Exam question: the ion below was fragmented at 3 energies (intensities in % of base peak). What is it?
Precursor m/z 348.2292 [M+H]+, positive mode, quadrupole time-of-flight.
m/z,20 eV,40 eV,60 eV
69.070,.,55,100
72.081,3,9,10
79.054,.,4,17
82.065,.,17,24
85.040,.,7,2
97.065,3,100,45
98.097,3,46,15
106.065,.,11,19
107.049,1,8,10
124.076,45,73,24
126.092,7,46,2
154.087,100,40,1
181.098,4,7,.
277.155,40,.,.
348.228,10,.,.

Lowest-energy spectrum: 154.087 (C8H12NO2+) on top. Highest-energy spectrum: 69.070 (C5H9+) on top.
Fragments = 277.155 C15H21N2O3+, 154.087 C8H12NO2+, 126.092 C7H12NO+, 124.076 C7H10NO+, 107.049 C7H7O+, 106.065 C7H8N+, 98.097 C6H12N+, 97.065 C6H9O+
Formula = C19H29N3O3
Smiles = N(CC(=O)NCC(c1ccc(C)o1)N1CCCC1)C(=O)C1CCCC1
